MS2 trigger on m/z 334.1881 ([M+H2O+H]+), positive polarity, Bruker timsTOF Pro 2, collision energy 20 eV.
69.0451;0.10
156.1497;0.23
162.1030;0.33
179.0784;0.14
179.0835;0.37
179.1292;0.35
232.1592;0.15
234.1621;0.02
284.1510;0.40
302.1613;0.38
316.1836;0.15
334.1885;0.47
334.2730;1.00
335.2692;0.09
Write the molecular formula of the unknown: C16H21N5O2
Report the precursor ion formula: C16H24N5O3+
Structure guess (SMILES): c1(OC(C)C)ccc(C(=O)N2CCC(c3[nH]ncc3N)C2)cn1
Give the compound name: 5-{1-[6-(propan-2-yloxy)pyridine-3-carbonyl]pyrrolidin-3-yl}-1H-pyrazol-4-amine
